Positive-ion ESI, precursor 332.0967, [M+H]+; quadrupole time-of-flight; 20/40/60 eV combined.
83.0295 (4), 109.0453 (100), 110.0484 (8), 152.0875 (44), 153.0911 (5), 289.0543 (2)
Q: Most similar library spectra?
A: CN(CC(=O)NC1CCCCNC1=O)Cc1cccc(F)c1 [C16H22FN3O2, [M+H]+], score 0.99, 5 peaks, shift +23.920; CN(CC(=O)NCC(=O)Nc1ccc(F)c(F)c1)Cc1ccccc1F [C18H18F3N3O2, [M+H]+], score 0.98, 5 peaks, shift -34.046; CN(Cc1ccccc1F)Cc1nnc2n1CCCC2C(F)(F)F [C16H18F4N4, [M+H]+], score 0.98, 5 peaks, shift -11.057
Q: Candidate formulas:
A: C17H15ClFN3O (+2.0 ppm), C12H15ClF5N3 (+5.9 ppm), C14H15F2NO6 (+8.1 ppm), C18H18FNS2 (+8.9 ppm); 64 CHNOPSFCl formulas within 10 ppm
Q: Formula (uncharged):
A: C17H15ClFN3O
Q: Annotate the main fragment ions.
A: 152.0875 C9H11FN+, 109.0453 C7H6F+
Q: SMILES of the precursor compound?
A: CN(Cc1ccc(F)cc1)Cc1nnc(-c2ccc(Cl)cc2)o1
